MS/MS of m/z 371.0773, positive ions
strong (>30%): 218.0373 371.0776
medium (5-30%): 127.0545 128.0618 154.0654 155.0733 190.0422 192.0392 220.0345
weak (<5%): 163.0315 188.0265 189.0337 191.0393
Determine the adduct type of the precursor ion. [M+H]+. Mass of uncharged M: 370.0696. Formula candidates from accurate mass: C17H14ClF3N2O2 (+1.2 ppm), C11H17F2N4O4PS (+6.5 ppm), C14H16FN4O3PS (+9.6 ppm); 167 CHNOPSFCl formulas within 10 ppm. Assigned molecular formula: C17H14ClF3N2O2. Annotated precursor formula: C17H15ClF3N2O2+. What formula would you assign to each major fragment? 190.0422 C11H9ClN+, 188.0265 C11H7ClN+, 154.0654 C11H8N+. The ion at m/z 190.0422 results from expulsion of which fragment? C6H6F3NO2. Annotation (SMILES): O=C(c1cncc(-c2ccc(Cl)cc2)c1)N1CCC(O)(C(F)(F)F)C1. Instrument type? Bruker timsTOF Pro 2. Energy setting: stepped 20/40/60 eV. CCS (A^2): 189.2.
